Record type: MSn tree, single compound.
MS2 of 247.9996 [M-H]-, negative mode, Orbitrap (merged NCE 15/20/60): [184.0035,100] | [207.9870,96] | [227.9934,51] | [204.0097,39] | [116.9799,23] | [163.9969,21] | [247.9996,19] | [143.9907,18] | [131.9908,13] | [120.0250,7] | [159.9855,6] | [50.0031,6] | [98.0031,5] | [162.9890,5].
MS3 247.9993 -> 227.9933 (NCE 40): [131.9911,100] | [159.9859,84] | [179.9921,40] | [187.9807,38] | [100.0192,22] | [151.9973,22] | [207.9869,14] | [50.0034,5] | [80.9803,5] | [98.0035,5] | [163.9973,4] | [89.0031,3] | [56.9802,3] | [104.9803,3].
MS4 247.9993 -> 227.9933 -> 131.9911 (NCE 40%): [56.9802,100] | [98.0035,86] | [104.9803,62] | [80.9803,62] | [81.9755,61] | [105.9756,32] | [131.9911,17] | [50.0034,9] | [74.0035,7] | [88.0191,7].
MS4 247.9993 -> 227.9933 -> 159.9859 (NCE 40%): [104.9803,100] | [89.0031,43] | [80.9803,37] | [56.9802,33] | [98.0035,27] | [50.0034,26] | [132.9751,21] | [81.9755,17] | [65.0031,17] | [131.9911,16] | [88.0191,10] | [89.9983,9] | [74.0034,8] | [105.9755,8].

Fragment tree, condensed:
C9H5F3NO2S- -(FH)-> C9H4F2NO2S- -(C2H2F2O2)-> C7H2NS-
C9H5F3NO2S- -(FH)-> C9H4F2NO2S- -(CH2F2O)-> C8H2NOS-
What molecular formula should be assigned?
C9H6F3NO2S
What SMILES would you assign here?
O=C(O)c1cc2sccc2n1CC(F)(F)F
